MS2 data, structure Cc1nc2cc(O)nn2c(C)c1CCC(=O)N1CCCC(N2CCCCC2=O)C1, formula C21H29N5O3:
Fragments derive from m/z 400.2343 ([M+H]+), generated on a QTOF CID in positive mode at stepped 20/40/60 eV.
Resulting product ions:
400.235 999 C21H30N5O3+
84.081 360 C5H10N+
176.082 356 C9H10N3O+
183.150 233 C10H19N2O+
218.093 119 C11H12N3O2+
301.167 67 C16H21N4O2+
148.087 48 C8H10N3+
382.224 43 C21H28N5O2+
100.076 36 C5H10NO+
Ion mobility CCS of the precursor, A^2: 187.2
